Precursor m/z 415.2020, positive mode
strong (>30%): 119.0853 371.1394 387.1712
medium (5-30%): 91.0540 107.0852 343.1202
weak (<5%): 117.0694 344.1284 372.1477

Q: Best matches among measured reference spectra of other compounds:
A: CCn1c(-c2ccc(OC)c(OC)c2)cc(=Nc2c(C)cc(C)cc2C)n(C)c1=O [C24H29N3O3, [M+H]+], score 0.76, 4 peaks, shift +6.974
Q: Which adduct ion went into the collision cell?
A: [M]+
Q: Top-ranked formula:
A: C26H27N2O3+
Q: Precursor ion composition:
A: C26H27N2O3+
Q: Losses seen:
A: C2H4 (ethylene) to 387.1712
Q: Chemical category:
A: Organoheterocyclic compounds > Benzopyrans > 1-benzopyrans
Q: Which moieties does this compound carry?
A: ester; aniline nitrogen; benzene ring
Q: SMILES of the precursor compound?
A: CCOC(=O)c1ccccc1-c1c2ccc(=[N+](C)C)cc-2oc2cc(N(C)C)ccc12
Q: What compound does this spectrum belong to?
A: tetramethylrhodamine ethyl ester(1+)
Q: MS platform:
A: Orbitrap ID-X
Q: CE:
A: 60% (normalized)
